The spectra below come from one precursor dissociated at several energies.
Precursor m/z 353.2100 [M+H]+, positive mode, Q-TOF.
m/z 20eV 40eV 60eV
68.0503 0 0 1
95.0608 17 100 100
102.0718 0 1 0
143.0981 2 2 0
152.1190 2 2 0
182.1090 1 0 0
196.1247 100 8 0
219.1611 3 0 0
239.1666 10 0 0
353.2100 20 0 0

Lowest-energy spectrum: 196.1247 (C10H15FN3+) on top. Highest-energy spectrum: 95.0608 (C5H7N2+) on top.
fragments	196.1247 C10H15FN3+, 95.0608 C5H7N2+
formula	C16H25FN6O2
smiles	COCc1nc(CN(C)CC2CC(F)CN2Cc2ccnn2C)no1
